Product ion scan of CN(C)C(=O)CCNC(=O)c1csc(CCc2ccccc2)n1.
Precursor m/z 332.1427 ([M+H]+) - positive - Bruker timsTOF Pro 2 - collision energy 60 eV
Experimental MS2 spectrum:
[91.055,8] C7H7+
[96.999,5] C4H3NS+
[100.076,4] C5H10NO+
[105.070,3] C8H9+
[115.055,4]
[124.994,13] C5H3NOS+
[128.063,3]
[130.066,7]
[143.074,3]
[144.081,10]
[147.027,16]
[154.066,12]
[155.074,7]
[156.081,4]
[162.039,39]
[173.030,18]
[186.039,3] C11H8NS+
[188.054,17] C11H10NS+
[216.049,100] C12H10NOS+
[234.060,7]
CCS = 180.8
